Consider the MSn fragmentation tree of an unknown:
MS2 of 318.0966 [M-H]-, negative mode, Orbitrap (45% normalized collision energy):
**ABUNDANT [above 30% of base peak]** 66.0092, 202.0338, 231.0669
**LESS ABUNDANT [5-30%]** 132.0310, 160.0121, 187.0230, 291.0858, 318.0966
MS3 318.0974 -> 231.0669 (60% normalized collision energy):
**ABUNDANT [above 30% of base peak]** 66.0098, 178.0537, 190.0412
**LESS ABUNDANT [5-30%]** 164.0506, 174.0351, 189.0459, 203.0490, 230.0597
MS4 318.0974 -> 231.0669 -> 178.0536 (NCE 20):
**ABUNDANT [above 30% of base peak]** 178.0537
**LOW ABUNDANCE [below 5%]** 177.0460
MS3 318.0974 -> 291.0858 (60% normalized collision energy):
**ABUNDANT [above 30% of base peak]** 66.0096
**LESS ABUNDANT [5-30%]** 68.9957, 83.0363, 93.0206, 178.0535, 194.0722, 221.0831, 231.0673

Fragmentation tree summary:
C15H11F3N5- -(CH4F3N)-> C14H7N4-
C15H11F3N5- -(CHN)-> C14H10F3N4-
{"formula": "C15H12F3N5", "smiles": "FC(F)(F)c1cc(NCC2Cc3ccccc32)n2ncnc2n1"}
